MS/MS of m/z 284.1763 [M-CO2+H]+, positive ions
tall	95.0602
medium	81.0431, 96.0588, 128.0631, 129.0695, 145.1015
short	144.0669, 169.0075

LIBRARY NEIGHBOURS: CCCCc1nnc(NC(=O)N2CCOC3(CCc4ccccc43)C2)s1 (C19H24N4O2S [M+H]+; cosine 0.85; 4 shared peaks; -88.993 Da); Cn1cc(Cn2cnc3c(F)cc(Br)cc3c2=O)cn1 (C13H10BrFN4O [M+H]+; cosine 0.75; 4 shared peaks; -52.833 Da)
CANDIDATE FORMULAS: C12H27Cl2N5O (-1.3 ppm), C18H21N3O3 (+1.7 ppm), C16H26NO4P (-3.3 ppm), C13H30ClN3S2 (+5.8 ppm), C13H19F2N7O (-9.4 ppm); 36 CHNOPSFCl formulas within 10 ppm
FORMULA: C18H21N3O3
FRAGMENTS: 145.1015 C11H13+, 129.0695 C10H9+, 128.0631 C10H8+, 95.0602 C5H7N2+, 81.0431 C4H5N2+
SMILES: c1cccc2c1CCC(CC(=O)NC(C(=O)O)c1ccnn1C)C2
INSTRUMENT: Bruker timsTOF Pro 2
COLLISION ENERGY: 40 eV
